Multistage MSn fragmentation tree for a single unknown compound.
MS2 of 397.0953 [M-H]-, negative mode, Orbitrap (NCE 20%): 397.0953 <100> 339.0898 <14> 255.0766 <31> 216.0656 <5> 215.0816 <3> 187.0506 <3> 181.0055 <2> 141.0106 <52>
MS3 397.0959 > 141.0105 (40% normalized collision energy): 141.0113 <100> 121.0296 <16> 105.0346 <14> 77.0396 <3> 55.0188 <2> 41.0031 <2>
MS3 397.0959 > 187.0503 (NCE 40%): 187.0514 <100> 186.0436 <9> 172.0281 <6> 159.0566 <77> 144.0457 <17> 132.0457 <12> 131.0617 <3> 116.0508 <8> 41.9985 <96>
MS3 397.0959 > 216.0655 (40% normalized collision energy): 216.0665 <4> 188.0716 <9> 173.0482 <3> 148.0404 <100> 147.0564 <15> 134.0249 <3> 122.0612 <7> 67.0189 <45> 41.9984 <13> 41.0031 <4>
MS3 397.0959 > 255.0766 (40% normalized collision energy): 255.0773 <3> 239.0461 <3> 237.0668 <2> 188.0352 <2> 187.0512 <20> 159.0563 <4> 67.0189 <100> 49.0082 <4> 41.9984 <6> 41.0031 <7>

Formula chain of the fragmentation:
C21H18ClN2O4- -(C14H12N2O3)-> C7H6ClO-
C21H18ClN2O4- -(C11H11ClO2)-> C10H7N2O2-
C21H18ClN2O4- -(C7H7ClO)-> C14H11N2O3-
{"formula": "C21H19ClN2O4", "smiles": "Cc1ccc(NC(=O)c2ccco2)cc1NC(=O)COc1ccc(Cl)cc1C"}
